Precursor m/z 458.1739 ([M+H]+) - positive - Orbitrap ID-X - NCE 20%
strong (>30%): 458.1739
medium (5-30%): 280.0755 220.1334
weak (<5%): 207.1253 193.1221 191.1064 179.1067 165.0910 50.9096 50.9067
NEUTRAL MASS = 457.1671
FORMULA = C23H27N3O5S
SMILES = CCOC(=O)c1sc2nc(CN3CCc4cc(OC)c(OC)cc4C3C)[nH]c(=O)c2c1C
